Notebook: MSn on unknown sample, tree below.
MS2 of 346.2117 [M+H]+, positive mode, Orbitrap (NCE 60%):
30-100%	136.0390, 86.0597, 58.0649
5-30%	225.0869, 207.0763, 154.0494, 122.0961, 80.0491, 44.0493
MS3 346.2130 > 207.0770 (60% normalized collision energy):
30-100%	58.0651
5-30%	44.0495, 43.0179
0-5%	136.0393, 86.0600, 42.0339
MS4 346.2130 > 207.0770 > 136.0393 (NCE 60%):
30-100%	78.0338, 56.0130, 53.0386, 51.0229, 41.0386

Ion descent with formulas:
C19H28N3O3+ -(C9H17N)-> C10H11N2O3+ -(C3H5NO)-> C7H6NO2+
1. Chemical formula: C19H27N3O3
2. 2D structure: CN(C)C(=O)Cn1cccc(C(=O)N2CCCC(C3CCC3)C2)c1=O
